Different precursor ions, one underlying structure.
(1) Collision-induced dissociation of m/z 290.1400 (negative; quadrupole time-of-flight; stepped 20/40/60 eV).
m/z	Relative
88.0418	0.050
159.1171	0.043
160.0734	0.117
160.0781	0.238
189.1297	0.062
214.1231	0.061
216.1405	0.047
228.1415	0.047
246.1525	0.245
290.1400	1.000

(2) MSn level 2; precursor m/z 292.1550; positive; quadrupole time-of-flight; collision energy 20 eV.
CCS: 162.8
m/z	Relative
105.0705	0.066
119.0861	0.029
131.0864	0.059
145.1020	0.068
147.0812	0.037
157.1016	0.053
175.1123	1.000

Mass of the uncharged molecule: 291.1473 from 290.1400 as [M-H]-, 291.1477 from 292.1550 as [M+H]+.
FORMULA	C16H21NO4
FRAGMENTS	from the [M-H]- precursor, 246.1525 C15H20NO2-; 214.1231 C14H16NO-; 189.1297 C13H17O-; 160.0781 C10H10NO-; 88.0418 C3H6NO2-
SMILES	Cc1ccc(C2(C(=O)N(C)CC(=O)O)CCOCC2)cc1
